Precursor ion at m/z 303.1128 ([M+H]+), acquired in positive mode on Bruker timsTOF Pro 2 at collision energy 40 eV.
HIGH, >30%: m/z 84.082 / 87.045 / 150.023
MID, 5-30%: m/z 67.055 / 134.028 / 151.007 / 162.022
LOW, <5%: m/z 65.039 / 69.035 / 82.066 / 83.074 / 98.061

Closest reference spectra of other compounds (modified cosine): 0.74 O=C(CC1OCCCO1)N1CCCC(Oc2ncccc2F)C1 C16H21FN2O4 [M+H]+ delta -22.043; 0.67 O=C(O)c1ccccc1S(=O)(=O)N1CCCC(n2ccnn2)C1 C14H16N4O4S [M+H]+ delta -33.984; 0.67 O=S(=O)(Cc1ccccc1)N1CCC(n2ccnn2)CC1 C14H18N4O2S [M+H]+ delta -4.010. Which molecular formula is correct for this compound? C11H18N4O4S. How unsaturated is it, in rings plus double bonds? 5. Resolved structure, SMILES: O=C(O)CCCS(=O)(=O)N1CCCC(n2ccnn2)C1.
